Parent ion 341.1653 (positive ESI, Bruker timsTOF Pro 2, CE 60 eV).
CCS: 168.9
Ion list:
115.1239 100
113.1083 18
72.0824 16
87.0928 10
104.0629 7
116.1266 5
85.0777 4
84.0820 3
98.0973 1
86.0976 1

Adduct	[M+H]+
Formula	C15H24N4O3S
Smiles	CCN1CCN(C(=O)NCc2ccc(CS(N)(=O)=O)cc2)CC1
